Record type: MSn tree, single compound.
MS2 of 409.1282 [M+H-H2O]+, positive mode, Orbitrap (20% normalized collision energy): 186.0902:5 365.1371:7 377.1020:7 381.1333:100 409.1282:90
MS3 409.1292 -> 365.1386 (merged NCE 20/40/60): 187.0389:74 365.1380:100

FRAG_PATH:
C23H21O7+ -(CO2)-> C22H21O5+
formula: C23H22O8
smiles: C1(O)Oc2cc(OC)c(OC)cc2C2(O)C(=O)c3ccc4c(c3OC12)CC(C(=C)C)O4
